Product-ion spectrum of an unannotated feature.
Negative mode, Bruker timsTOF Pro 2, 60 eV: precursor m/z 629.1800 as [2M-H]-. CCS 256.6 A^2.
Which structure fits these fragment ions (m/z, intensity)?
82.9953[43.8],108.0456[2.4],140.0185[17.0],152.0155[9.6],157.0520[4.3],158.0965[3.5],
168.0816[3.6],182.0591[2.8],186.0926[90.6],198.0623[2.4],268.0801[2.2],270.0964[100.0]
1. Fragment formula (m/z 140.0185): C6H6NOS-
2. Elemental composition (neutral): C17H17NO3S
3. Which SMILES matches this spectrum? c1cccc(C2(C(=O)O)CCN(C(=O)c3cccs3)CC2)c1
